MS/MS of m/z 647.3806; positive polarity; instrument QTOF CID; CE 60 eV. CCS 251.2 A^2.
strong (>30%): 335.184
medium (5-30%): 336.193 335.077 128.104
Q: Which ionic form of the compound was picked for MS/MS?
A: [2M+Na]+
Q: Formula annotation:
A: C18H24N4O
Q: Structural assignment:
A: Cc1cnn(CC2CCCN2C(=O)CCCc2ccccn2)c1
